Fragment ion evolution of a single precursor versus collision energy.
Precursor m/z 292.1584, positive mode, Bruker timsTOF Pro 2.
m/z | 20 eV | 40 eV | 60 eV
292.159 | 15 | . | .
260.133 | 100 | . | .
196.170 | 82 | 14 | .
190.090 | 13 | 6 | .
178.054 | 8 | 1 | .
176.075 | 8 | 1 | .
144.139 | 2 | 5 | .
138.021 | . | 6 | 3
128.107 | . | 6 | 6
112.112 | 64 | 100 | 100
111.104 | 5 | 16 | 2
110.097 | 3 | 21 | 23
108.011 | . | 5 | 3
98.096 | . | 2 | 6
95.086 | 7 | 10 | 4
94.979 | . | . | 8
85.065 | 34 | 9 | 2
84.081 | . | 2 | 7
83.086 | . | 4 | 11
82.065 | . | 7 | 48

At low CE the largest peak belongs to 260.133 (C12H22NO3S+); by high CE, 112.112 (C7H14N+) is largest.
{"adduct": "[M+H]+", "formula": "C13H25NO4S", "name": "4-(methoxymethyl)-1-[(oxolan-2-yl)methanesulfonyl]azepane", "smiles": "COCC1CCCN(S(=O)(=O)CC2CCCO2)CC1"}
